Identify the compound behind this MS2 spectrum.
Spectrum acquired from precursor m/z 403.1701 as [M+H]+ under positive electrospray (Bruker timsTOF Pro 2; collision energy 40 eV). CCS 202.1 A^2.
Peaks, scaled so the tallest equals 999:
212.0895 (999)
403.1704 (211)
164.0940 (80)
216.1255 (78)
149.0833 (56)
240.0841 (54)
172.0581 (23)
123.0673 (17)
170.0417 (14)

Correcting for [M+H]+, the parent compound comes out at 403.1701 - 1.0073 = 402.1628 Da.
Accurate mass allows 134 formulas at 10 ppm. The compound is C19H20F2N6O2 (+3.1 ppm, 12 rings plus double bonds).
Fragment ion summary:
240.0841 C12H12F2NO2+, loss of C7H9N5
212.0895 C11H12F2NO+, loss of C8H9N5O
Pretty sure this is CCc1cc(NC2CCCN(c3ccc(OC(F)F)cc3)C2=O)n2ncnc2n1 - formula checks out as C19H20F2N6O2.
